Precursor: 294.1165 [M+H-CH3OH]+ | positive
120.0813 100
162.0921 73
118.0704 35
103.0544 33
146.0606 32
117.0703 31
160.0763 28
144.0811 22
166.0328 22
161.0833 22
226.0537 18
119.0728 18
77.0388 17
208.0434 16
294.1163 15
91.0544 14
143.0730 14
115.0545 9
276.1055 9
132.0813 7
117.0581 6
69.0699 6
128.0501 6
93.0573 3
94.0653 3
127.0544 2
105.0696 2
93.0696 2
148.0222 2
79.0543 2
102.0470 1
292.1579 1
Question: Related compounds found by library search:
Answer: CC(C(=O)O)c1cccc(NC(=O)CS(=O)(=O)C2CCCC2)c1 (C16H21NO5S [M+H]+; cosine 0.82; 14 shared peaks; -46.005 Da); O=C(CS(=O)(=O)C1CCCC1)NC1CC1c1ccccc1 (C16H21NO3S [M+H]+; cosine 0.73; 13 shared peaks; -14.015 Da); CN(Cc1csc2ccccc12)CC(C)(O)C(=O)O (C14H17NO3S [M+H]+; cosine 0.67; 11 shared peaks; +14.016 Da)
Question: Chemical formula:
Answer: C16H23NO4S
Question: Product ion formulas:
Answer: 162.0921 C10H12NO+; 146.0606 C9H8NO+; 120.0813 C8H10N+; 117.0703 C9H9+; 103.0544 C8H7+
Question: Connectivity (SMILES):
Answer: COC(C)c1cccc(NC(=O)CS(=O)(=O)C2CCCC2)c1
Question: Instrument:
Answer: Bruker timsTOF Pro 2
Question: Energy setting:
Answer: stepped 20/40/60 eV
Question: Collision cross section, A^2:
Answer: 166.3
